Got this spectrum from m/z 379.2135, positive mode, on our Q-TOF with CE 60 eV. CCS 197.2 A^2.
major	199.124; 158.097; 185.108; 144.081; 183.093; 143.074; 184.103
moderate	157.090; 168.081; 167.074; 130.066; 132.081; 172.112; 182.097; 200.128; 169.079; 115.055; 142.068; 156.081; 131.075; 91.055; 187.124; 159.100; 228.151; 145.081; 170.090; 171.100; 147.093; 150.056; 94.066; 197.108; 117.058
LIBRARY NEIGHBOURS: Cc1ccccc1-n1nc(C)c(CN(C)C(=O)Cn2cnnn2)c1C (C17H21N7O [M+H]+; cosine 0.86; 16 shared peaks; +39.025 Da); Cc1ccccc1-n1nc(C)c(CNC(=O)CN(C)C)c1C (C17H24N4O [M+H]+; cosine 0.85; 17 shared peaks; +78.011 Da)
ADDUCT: [M+H]+
FORMULA: C22H26N4O2
FRAGMENTS: 199.124 C13H15N2+; 185.108 C12H13N2+; 183.093 C12H11N2+
SMILES: Cc1ccccc1-n1nc(C)c(CN(C)C(=O)c2onc3c2CCCC3)c1C
